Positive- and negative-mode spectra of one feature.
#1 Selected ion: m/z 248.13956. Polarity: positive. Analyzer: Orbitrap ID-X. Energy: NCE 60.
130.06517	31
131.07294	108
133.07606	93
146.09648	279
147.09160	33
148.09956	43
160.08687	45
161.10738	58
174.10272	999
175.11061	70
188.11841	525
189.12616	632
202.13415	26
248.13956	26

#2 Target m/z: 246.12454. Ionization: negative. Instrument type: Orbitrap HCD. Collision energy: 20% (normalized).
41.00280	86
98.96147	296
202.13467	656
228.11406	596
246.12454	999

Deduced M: 247.1323 from 248.13956 as [M+H]+, 247.1318 from 246.12454 as [M-H]-.
FORMULA: C13H17N3O2
FRAGMENTS: from the [M-H]- precursor, 228.11406 C13H14N3O-, 202.13467 C12H16N3-, 41.00280 C2HO-
SMILES: c1(C)c(CCC(=O)O)c(C)nc2c1c(C)nn2C
